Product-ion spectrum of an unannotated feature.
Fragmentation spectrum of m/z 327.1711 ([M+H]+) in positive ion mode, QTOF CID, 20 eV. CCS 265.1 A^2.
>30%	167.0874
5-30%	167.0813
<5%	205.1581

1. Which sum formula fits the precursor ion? C19H23N2O3+
2. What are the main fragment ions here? 167.0874 C13H11+
3. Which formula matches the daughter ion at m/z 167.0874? C13H11+
4. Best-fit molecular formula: C19H22N2O3
5. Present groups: amide; benzene ring
6. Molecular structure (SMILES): CNC(=O)CCNC(=O)COC(c1ccccc1)c1ccccc1
